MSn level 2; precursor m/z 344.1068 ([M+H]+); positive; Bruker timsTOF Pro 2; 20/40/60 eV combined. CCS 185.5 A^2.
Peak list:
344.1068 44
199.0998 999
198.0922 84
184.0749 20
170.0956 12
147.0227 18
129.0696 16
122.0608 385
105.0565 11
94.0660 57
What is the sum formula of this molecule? C17H17N3O3S
What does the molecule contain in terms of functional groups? aniline nitrogen, sulfonamide, benzene ring, imidazole
Annotation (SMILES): CN(c1ccc(Oc2ccccc2)cc1)S(=O)(=O)c1cn(C)cn1
